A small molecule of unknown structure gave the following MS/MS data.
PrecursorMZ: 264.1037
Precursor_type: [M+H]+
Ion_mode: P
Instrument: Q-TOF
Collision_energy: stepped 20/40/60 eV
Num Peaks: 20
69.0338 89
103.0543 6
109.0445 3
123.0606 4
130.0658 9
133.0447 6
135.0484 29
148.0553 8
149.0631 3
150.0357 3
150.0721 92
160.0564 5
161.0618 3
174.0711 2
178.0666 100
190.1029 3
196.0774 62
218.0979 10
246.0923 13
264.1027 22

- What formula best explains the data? C14H14FNO3
- Name: 1-cyclopropanecarbonyl-6-fluoro-1,2,3,4-tetrahydroquinoline-3-carboxylic acid
- What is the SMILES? C1(C(=O)O)Cc2cc(F)ccc2N(C(=O)C2CC2)C1
